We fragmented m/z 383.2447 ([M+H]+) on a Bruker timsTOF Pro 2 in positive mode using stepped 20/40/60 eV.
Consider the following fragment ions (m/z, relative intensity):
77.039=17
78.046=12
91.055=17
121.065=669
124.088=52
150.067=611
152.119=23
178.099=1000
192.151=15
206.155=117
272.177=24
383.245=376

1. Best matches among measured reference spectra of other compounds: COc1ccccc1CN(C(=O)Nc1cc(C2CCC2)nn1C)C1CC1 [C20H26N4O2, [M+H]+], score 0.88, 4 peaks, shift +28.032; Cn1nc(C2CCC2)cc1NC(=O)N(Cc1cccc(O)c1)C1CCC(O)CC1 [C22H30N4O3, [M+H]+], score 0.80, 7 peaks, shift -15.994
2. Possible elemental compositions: C22H30N4O2 (+1.4 ppm), C14H34N6O4S (+3.1 ppm), C11H30N10O5 (-6.9 ppm), C19H40ClO3P (-7.7 ppm), C27H30N2 (-9.1 ppm); 42 CHNOPSFCl formulas within 10 ppm
3. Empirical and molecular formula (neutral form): C22H30N4O2
4. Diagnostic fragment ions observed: 121.065 = methoxybenzyl
5. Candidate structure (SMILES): N(Cc1ccc(OC)cc1)(C(=O)Nc1cc(C2CCC2)nn1C)C(C)C1CC1
